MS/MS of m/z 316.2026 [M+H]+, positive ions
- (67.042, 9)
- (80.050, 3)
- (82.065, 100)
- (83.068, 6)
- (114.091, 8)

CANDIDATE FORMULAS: C13H28F3N3S (-0.9 ppm), C18H25N3O2 (+2.1 ppm), C16H30NO3P (-3.2 ppm); 18 CHNOPSFCl formulas within 10 ppm
FORMULA: C18H25N3O2
PRECURSOR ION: C18H26N3O2+
SMILES: C(c1ccc(C#N)cc1)N(CCC)C(=O)C1CC(OC)CN1C
INSTRUMENT: Bruker timsTOF Pro 2
COLLISION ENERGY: 60 eV
CCS: 180.3
